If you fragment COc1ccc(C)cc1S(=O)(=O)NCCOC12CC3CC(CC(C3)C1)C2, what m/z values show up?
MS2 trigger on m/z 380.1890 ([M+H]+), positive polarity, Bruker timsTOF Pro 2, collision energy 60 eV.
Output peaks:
ion at 77.0393, 4 [C6H5+] / ion at 79.0546, 11 [C6H7+] / ion at 91.0551, 4 [C7H7+] / ion at 93.0703, 21 [C7H9+] / ion at 107.0866, 14 [C8H11+] / ion at 135.1175, 100 [C10H15+]
CCS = 191.2
